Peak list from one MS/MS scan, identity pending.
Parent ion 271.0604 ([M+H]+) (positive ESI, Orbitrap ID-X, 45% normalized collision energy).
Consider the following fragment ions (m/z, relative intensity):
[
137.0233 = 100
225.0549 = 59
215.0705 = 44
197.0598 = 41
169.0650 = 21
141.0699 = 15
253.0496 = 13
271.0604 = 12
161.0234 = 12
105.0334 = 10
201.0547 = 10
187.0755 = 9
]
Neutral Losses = H2O (water) to 253.0496
Formula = C15H10O5
Smiles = O=c1cc(-c2ccc(O)c(O)c2)oc2cc(O)ccc12
Name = 7,3',4'-Trihydroxyflavone
Main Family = Fabaceae
